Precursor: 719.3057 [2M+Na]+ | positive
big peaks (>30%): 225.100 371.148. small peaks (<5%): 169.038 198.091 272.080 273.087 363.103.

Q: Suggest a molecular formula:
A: C20H20N4O2
Q: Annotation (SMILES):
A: O=C(c1cccc(NCc2noc(-c3ccccc3)n2)c1)N1CCCC1
Q: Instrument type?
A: Bruker timsTOF Pro 2
Q: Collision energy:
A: 40 eV
Q: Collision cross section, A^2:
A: 261.8
